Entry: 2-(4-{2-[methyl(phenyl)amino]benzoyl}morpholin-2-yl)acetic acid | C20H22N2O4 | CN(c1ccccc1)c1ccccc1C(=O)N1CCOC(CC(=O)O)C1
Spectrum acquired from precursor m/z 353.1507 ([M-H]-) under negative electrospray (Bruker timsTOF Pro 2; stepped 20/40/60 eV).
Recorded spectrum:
226.087 (100), 353.152 (47, C20H21N2O4-), 182.098 (36, C13H12N-), 77.040 (12, C6H5-), 150.056 (11), 106.067 (3, C7H8N-)
CCS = 185.2
